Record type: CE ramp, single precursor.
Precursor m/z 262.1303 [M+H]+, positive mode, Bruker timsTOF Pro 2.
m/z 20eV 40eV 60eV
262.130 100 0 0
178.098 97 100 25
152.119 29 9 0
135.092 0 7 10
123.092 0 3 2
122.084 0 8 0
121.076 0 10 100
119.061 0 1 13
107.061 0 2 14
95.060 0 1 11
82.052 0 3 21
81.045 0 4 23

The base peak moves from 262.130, C12H16N5O2+, at the lowest energy to 121.076, C7H9N2+, at the highest.
{"fragments": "178.098 C9H12N3O+, 152.119 C8H14N3+, 121.076 C7H9N2+, 119.061 C7H7N2+, 107.061 C6H7N2+, 95.060 C5H7N2+, 82.052 C4H6N2+, 81.045 C4H5N2+", "formula": "C12H15N5O2", "smiles": "O=C(NCC1CCc2nccn2C1)Nc1ccon1"}
